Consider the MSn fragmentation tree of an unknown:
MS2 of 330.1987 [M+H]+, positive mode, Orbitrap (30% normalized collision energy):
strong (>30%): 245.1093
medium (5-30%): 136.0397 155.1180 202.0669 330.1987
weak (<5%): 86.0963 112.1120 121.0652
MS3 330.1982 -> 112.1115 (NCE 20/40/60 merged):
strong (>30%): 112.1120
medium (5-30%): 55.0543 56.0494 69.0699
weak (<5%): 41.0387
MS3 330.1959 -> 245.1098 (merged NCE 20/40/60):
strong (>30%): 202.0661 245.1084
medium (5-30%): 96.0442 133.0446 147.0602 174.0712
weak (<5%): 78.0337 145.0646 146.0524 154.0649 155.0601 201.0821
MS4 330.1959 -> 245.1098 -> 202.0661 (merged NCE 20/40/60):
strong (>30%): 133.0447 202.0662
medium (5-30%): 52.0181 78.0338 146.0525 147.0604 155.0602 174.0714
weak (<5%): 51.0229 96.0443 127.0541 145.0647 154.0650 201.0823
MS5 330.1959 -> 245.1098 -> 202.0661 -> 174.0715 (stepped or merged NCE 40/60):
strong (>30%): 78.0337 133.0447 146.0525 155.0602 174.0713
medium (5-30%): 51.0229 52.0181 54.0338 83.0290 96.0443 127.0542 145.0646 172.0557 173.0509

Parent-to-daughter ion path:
C19H25FN3O+ -(C12H11FN2O)-> C7H14N+
C19H25FN3O+ -(C5H11N)-> C14H14FN2O+ -(C2H5N)-> C12H9FNO+ -(CO)-> C11H9FN+
1. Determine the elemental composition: C19H24FN3O
2. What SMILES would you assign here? Cn1cc(-c2ccc(F)cc2)cc1C(=O)NCCN1CCCCC1
3. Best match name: 4-(4-FLUOROPHENYL)-1-METHYL-N-[2-(PIPERIDIN-1-YL)ETHYL]-1H-PYRROLE-2-CARBOXAMIDE
